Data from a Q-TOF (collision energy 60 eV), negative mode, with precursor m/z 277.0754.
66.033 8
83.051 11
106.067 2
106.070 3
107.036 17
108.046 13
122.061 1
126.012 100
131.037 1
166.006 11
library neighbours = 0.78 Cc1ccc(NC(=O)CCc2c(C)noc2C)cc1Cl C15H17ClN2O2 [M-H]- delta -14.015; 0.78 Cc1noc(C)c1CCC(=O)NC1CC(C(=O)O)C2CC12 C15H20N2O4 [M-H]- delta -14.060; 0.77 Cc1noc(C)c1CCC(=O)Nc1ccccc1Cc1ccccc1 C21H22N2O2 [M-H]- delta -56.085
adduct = [M-H]-
candidate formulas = C9H18ClF3N2S (-1.6 ppm), C14H15ClN2O2 (+1.7 ppm), C13H20Cl2O2 (-4.9 ppm); 39 CHNOPSFCl formulas within 10 ppm
formula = C14H15ClN2O2
rdbe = 8
smiles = c1(CCC(=O)Nc2ccc(Cl)cc2)c(C)noc1C
